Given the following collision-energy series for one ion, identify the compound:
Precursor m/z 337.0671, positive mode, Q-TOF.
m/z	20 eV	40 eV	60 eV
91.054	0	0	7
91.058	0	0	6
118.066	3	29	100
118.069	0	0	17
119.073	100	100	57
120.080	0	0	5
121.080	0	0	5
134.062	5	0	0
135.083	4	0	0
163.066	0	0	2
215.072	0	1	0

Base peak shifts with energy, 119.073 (C8H9N+) first, then 118.066 (C8H8N+) at the top of the ramp.
{"adduct": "[M+H]+", "fragments": "119.073 C8H9N+, 118.066 C8H8N+", "formula": "C15H16N2O3S2", "name": "N-{[5-(2,3-dihydro-1H-indole-1-sulfonyl)thiophen-2-yl]methyl}acetamide", "smiles": "CC(=O)NCc1ccc(S(=O)(=O)N2CCc3ccccc32)s1"}
